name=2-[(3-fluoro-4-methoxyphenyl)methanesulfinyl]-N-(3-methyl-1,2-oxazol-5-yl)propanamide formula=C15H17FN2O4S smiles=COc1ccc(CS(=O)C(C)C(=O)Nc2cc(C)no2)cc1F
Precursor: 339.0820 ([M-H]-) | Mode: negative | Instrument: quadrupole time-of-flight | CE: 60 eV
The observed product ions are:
mz,intensity,formula
96.0329,11,C4H4N2O-
97.0417,100,
135.0245,5,
137.0397,4,
153.9885,4,
154.9949,3,
154.9979,5,C7H4FOS-
181.0111,29,
